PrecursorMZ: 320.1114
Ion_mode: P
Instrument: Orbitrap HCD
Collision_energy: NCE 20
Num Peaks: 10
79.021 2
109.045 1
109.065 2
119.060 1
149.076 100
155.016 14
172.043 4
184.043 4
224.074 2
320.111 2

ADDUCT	[M+H]+
FORMULA	C17H18FNO2S
PRECURSOR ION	C17H19FNO2S+
FRAGMENTS	184.043 C8H10NO2S+; 172.043 C7H10NO2S+; 155.016 C7H7O2S+; 149.076 C10H10F+
NAME	Ro 67-7476
SMILES	Cc1ccc(S(=O)(=O)N2CCCC2c2ccc(F)cc2)cc1
